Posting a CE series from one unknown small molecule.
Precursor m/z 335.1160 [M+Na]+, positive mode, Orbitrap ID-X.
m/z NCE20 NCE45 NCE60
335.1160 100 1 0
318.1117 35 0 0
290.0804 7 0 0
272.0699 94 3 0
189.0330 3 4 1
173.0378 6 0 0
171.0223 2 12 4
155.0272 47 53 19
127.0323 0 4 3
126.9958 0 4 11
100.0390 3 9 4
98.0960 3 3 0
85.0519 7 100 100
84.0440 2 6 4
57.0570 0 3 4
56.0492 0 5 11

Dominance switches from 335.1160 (C18H17FN2NaO2+) to 85.0519 (C4H7NO+) across the collision energy range.
What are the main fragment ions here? 318.1117 C18H16FN2NaO+, 85.0519 C4H7NO+, 56.0492 C3H6N+. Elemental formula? C18H17FN2O2. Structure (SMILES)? CC(=O)Nc1cccc(NC(=O)C2(c3ccc(F)cc3)CC2)c1.
